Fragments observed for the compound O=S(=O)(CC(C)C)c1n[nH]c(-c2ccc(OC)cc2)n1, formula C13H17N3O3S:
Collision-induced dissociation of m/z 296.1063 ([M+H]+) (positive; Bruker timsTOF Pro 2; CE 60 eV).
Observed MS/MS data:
134.0611 100
119.0376 75
91.0427 66
77.0397 41 C6H5+
135.0451 20
92.0268 19
107.0501 15 C7H7O+
133.0641 14
